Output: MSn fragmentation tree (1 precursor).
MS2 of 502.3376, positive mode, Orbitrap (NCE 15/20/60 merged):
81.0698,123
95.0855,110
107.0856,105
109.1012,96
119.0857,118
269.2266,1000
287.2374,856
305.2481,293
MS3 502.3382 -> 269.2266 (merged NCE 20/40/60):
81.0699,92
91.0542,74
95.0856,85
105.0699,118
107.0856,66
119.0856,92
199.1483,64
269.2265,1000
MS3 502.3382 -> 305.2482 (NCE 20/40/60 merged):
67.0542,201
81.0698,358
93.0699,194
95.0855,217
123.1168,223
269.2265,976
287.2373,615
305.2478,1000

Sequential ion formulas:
C26H48NO8+ -(C6H19NO8)-> C20H29+
C26H48NO8+ -(C6H15NO6)-> C20H33O2+
Question: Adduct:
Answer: [M+NH4]+
Question: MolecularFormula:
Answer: C26H44O8
Question: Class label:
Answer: Terpene glycosides
Question: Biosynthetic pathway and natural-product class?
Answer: Terpenoids > Diterpenoids
Question: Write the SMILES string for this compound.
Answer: C=C1C(OC2OC(CO)C(O)C(O)C2O)CC2C(C)(C)C(O)CCC2(C)C1CCC(C)=CCO
Question: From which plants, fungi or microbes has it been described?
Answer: Acanthospermum hispidum
